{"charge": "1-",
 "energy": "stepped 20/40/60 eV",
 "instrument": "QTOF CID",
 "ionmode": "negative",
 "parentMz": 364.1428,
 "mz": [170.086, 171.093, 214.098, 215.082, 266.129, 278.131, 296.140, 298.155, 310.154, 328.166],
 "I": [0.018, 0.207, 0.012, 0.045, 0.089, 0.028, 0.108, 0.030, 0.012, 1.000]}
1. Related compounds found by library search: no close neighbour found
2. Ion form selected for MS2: [M+Cl]-
3. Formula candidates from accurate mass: C10H27N5O5S (+0.3 ppm), C18H23N3O3 (-1.6 ppm), C10H24FN5O6 (+7.1 ppm); 35 CHNOPSFCl formulas within 10 ppm
4. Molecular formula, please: C18H23N3O3
5. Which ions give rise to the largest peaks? 328.166 C18H22N3O3-, 296.140 C17H18N3O2-, 171.093 C11H11N2-
6. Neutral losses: ClH (hydrogen chloride) to 328.166
7. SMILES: COC1CC(CO)N(C(=O)c2nc(-c3cccc(C)c3)[nH]c2C)C1
